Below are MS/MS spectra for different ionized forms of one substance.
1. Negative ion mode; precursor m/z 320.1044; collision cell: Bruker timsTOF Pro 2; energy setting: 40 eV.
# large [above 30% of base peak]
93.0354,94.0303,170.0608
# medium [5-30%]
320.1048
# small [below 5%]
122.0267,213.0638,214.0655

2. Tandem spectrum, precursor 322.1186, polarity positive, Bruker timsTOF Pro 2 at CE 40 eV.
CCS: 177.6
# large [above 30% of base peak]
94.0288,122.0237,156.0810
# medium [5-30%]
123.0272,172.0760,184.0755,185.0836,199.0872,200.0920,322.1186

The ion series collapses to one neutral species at 321.1117 from 320.1044 as [M-H]-, 321.1113 from 322.1186 as [M+H]+.
FORMULA: C18H15N3O3
FRAGMENTS: from the [M-H]- precursor, 170.0608 C11H8NO-; 122.0267 C6H4NO2-; 94.0303 C5H4NO-; 93.0354 C6H5O-
SMILES: c1c(CNC(=O)c2cc[nH]c(=O)c2)ccnc1Oc1ccccc1
